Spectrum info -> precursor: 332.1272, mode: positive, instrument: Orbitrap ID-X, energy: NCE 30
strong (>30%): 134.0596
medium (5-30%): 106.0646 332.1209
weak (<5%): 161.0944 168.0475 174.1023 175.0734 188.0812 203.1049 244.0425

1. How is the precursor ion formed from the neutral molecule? [M+H]+
2. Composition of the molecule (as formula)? C21H17NO3
3. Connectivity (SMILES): CN(C(=O)Oc1ccc(C(=O)c2ccccc2)cc1)c1ccccc1
4. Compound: 4-benzoylphenyl methyl(phenyl)carbamate
